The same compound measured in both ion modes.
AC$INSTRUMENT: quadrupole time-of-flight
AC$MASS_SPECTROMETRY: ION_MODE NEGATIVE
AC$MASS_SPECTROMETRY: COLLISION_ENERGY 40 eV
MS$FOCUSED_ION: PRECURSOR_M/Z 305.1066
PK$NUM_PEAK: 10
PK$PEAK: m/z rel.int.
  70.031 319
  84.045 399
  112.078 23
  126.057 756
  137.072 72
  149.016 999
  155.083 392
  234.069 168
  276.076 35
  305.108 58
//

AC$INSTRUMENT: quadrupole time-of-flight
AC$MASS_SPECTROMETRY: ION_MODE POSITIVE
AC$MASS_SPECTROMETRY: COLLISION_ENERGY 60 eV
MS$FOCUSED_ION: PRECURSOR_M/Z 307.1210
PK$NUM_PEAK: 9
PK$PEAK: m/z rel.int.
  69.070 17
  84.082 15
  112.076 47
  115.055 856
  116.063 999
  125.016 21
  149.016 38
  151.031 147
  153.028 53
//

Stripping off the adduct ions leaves 306.1139 from 305.1066 as [M-H]-, 306.1137 from 307.1210 as [M+H]+.
Predicted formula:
C16H19ClN2O2
Annotated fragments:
from the [M-H]- precursor, 155.083 C7H11N2O2-, 149.016 C9H6Cl-, 126.057 C6H8NO2-, 84.045 C4H6NO-, 70.031 C3H4NO-
Identify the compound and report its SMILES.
CC1(C(=O)NC2CCc3c(Cl)cccc32)CCC(=O)NC1
